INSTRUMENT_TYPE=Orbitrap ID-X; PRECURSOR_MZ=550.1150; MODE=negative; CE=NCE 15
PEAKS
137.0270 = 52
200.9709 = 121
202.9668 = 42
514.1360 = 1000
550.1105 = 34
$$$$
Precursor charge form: [M+Cl]-. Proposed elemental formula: C21H24F3N5O5S. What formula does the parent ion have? C21H24ClF3N5O5S-. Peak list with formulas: 514.1360 C21H23F3N5O5S-. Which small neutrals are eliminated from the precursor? ClH (hydrogen chloride) to 514.1360. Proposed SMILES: O1CC(C)(O)CN1C(=O)c1c(Cc2c(C(F)(F)F)n[nH]c2C)sc2c1c(=O)n(C)c(=O)n2C(C)C.
